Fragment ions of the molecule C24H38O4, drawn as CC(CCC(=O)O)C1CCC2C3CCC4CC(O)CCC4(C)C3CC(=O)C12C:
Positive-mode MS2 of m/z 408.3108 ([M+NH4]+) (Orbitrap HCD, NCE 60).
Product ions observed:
strong (>30%): 81.0697 145.1011
medium (5-30%): 93.0696 95.0853 107.0854 109.1010 119.0853 133.1010 147.1168 149.1324 159.1168 199.1484
